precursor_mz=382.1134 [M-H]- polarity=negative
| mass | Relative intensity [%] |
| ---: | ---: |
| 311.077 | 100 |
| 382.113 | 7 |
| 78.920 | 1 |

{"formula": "C17H26BrN3O2", "fragments": "311.077 C14H20BrN2O-", "smiles": "CCCCC(NC(=O)NCC)C(=O)NC(C)c1cccc(Br)c1", "instrument": "Bruker timsTOF Pro 2", "collision_energy": "20 eV", "ccs": "188.7"}
